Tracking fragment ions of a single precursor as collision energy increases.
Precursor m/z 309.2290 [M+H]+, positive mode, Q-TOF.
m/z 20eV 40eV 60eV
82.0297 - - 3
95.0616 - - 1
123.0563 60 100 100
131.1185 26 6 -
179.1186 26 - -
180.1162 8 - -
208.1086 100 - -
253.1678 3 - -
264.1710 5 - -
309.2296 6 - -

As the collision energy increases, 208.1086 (C10H14N3O2+) gives way to 123.0563 (C6H7N2O+) as the dominant ion.
FRAGMENTS	208.1086 C10H14N3O2+, 179.1186 C10H15N2O+, 131.1185 C6H15N2O+, 123.0563 C6H7N2O+
FORMULA	C16H28N4O2
SMILES	CCNC(=O)CN(CC)C(=O)c1c(C)nn(C(C)(C)C)c1C
